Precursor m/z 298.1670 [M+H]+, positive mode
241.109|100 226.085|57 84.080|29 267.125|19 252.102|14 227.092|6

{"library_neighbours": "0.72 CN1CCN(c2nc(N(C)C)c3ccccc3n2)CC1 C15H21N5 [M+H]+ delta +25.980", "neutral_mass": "297.1590", "formula": "C16H19N5O", "class": "Organic nitrogen compounds > Organonitrogen compounds > Amines", "groups": "tertiary amine; aniline nitrogen; benzene ring; piperazine", "smiles": "CN1CCN(c2cc3c(nn2)Oc2ccccc2N3C)CC1", "name": "Pipofezine", "instrument": "Orbitrap ID-X", "collision_energy": "45% (normalized)"}
